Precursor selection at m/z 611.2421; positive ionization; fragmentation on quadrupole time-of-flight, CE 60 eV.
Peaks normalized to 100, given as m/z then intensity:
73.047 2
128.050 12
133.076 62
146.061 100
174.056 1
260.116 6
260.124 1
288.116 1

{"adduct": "[2M+H]+", "formula": "C18H15N3O2", "fragments": "146.061 C9H8NO+; 133.076 C8H9N2+; 128.050 C9H6N+", "rdbe": "13", "smiles": "O=C1CC(C(=O)Nc2ccc3[nH]ccc3c2)c2ccccc2N1", "name": "N-(1H-indol-5-yl)-2-oxo-1,2,3,4-tetrahydroquinoline-4-carboxamide"}
